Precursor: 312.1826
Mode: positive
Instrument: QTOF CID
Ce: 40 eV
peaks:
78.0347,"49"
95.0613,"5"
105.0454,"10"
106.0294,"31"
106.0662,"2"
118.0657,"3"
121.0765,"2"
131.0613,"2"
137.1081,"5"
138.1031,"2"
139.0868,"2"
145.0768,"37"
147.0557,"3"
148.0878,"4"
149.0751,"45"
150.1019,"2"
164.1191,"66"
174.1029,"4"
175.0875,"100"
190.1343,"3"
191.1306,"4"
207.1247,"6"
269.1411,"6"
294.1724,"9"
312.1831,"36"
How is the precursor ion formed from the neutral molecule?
[M+H]+
If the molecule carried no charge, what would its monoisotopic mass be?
311.1746
What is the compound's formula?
C17H21N5O
Ring/double-bond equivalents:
10
Which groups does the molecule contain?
amide, aniline nitrogen, pyridine, piperazine, pyrimidine
What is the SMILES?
CC(C)c1nccc(N2CCN(C(=O)c3ccccn3)CC2)n1
